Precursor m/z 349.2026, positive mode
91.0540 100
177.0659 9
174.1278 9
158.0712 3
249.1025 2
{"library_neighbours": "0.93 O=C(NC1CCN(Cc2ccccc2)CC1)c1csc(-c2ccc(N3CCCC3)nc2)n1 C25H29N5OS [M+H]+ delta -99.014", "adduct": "[M+H]+", "formula": "C21H24N4O", "fragments": "174.1278 C12H16N+; 158.0712 C9H8N3+; 91.0540 C7H7+", "diagnostic_ions": "91.0540 = benzyl/tropylium", "smiles": "Cc1ccn2cc(C(=O)NC3CCN(Cc4ccccc4)CC3)nc2c1", "instrument": "Orbitrap ID-X", "collision_energy": "NCE 60%"}
